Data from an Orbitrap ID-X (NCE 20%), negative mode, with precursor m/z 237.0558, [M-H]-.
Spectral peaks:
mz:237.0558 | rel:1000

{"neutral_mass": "238.0630", "candidate_formulas": "C15H10O3 (+0.3 ppm), C7H11F5O3 (+1.0 ppm), C7H14N2O5S (+3.1 ppm), C12H11FO4 (-4.5 ppm), C9H11N4O2P (+4.7 ppm); 13 CHNOPSFCl formulas within 5 ppm", "formula": "C15H10O3"}
